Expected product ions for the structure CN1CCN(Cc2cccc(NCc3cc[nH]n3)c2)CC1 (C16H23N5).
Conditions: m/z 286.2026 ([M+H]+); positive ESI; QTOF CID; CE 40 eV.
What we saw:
strong (>30%): 146.0845 159.0924 169.0768 186.1034
medium (5-30%): 106.0659 118.0658 142.0659 145.0768 157.0772 170.0740 171.0796 184.0879 185.0955
weak (<5%): 91.0547 99.0925 131.0614 132.0815 133.0766
